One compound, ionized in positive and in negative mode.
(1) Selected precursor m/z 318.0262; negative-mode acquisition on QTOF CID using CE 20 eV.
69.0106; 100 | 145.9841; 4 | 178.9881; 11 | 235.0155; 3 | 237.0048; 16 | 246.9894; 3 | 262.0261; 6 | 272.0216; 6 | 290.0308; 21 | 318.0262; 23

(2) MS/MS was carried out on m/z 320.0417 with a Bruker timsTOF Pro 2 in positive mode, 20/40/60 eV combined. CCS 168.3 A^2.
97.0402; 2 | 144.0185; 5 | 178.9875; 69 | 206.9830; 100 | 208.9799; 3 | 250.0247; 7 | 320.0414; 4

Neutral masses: 319.0335 from 318.0262 as [M-H]-, 319.0344 from 320.0417 as [M+H]+.
Best-fit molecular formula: C12H9ClF3N3O2
Annotated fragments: from the [M+H]+ precursor, 250.0247 C10H8ClF3NO+; 206.9830 C8H3ClF3O+; 178.9875 C7H3ClF3+
Molecular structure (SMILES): c1(C(=O)NC(C)c2ncon2)cc(Cl)cc(C(F)(F)F)c1
